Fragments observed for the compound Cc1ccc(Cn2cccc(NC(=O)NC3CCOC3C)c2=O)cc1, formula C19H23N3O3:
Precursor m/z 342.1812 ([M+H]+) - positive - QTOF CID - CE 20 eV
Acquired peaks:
* 105.070, 40 C8H9+
* 215.119, 100 C13H15N2O+
* 241.098, 27 C14H13N2O2+
